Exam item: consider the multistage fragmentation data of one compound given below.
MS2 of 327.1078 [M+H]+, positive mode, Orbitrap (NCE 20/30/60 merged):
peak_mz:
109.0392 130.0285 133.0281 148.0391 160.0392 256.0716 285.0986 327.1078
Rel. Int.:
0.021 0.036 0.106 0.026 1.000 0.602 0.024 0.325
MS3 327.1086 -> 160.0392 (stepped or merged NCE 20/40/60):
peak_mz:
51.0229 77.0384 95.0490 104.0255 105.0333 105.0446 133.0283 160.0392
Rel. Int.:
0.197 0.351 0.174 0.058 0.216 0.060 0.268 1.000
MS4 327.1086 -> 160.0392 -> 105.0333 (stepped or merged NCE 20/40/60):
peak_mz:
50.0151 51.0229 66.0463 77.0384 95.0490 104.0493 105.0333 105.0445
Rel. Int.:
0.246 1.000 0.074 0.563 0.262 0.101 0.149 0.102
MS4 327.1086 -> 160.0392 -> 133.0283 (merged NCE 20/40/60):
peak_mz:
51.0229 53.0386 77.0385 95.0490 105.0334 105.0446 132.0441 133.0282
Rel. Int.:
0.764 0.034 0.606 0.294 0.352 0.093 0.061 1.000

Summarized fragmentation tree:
C16H15N4O4+ -(C7H9N3O2)-> C9H6NO2+ -(C2HNO)-> C7H5O+
C16H15N4O4+ -(C7H9N3O2)-> C9H6NO2+ -(CHN)-> C8H5O2+
{"formula": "C16H14N4O4", "smiles": "CC(=O)N1CC(c2nc(CN3C(=O)c4ccccc4C3=O)no2)C1"}
